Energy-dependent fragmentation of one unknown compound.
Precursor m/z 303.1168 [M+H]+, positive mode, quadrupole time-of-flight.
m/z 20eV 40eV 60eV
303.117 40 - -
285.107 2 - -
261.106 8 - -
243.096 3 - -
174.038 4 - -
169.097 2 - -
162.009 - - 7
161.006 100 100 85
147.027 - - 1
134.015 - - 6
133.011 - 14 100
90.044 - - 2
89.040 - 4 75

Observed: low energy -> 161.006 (C9H5OS+) base peak; high energy -> 133.011 (C8H5S+) base peak.
Q: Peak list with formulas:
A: 161.006 C9H5OS+; 133.011 C8H5S+
Q: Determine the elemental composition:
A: C16H18N2O2S
Q: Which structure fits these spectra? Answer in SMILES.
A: CC(=O)N1CCC(CNC(=O)c2csc3ccccc23)C1
